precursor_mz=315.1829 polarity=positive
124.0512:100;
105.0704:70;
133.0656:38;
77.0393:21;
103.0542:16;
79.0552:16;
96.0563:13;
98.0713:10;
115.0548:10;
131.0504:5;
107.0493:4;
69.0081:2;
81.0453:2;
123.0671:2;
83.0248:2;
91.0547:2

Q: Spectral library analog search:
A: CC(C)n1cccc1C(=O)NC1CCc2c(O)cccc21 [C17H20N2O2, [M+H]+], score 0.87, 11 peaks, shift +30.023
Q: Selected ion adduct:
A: [M+H]+
Q: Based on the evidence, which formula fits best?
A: C17H22N4O2
Q: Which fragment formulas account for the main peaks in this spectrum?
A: 133.0656 C9H9O+, 124.0512 C5H6N3O+, 105.0704 C8H9+
Q: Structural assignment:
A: Cc1cc(NC(=O)NC2CCc3c(O)cccc32)nn1C(C)C
Q: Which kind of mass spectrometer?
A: Bruker timsTOF Pro 2
Q: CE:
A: 60 eV
Q: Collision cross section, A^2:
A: 179.5
